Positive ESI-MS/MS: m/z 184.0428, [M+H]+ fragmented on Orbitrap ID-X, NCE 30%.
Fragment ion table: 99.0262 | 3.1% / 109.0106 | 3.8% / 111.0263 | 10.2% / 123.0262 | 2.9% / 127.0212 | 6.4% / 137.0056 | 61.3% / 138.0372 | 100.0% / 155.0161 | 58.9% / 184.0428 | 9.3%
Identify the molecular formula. C8H9NO2S. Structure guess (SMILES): O=C(O)C1NCCc2sccc21.
